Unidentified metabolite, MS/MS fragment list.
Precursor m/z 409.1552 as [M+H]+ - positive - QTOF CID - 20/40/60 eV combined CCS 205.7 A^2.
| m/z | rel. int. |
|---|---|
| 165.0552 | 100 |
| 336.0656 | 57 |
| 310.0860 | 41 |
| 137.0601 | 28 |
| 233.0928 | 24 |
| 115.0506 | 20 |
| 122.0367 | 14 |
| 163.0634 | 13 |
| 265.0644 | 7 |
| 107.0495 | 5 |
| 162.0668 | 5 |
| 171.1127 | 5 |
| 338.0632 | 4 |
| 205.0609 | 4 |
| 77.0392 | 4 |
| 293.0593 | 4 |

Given [M+H]+, one obtains M = 409.1552 - 1.0073 = 408.1479 Da.
Taking C18H24N4O5S from the 167 candidates at 10 ppm (+2.9 ppm error, RDBE 9).
Product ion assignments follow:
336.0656 C14H14N3O5S+, loss of C4H11N
310.0860 C13H16N3O4S+, loss of C5H9NO
265.0644 C12H13N2O3S+, loss of C6H12N2O2
137.0601 C8H9O2+, loss of C10H16N4O3S
115.0506 C4H7N2O2+, loss of C14H18N2O3S
Annotated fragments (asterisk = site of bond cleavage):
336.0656 *C(=O)NC(=O)C(C)Sc1nnc(-c2cc(OC)cc(OC)c2)o1
310.0860 *NC(=O)C(C)Sc1nnc(-c2cc(OC)cc(OC)c2)o1
265.0644 *C(C)Sc1nnc(-c2cc(OC)cc(OC)c2)o1
137.0601 *c1cc(OC)cc(OC)c1
Hence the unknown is COc1cc(OC)cc(-c2nnc(SC(C)C(=O)NC(=O)NC(C)(C)C)o2)c1, corresponding to C18H24N4O5S.
